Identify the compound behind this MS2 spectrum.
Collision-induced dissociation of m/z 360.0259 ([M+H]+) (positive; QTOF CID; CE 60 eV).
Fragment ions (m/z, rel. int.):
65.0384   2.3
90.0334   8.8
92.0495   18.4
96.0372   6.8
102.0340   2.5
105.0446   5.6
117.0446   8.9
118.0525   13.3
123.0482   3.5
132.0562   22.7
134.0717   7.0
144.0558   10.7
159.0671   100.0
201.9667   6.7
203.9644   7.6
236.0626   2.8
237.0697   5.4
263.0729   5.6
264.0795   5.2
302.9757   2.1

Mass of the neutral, [M+H]+ basis: 360.0259 - 1.0073 = 359.0186 Da
The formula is C15H11BrFN5 (+1.2 ppm, RDBE 12).
My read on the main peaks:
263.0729 C15H8FN4+, loss of BrH4N
237.0697 C14H8FN3+, loss of CH4BrN2
201.9667 C7H6BrFN+, loss of C8H6N4
159.0671 C8H7N4+, loss of C7H5BrFN
144.0558 C8H6N3+, loss of C7H6BrFN2
117.0446 C7H5N2+, loss of C8H7BrFN3
96.0372 C6H5F+, loss of C9H7BrN5
Record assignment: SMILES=NC1=Nc2nc3ccccc3n2C(c2ccc(Br)cc2F)N1; formula=C15H11BrFN5
